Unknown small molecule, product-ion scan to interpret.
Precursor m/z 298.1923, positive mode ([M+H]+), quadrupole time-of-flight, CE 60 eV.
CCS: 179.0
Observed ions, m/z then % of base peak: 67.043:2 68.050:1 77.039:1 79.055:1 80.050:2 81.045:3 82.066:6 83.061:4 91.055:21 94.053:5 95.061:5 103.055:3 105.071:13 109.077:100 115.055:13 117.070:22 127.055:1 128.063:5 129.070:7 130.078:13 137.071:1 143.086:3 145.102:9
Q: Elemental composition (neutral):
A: C18H23N3O
Q: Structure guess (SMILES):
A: CC(C(=O)NC1c2ccccc2CCC1C)c1ccnn1C
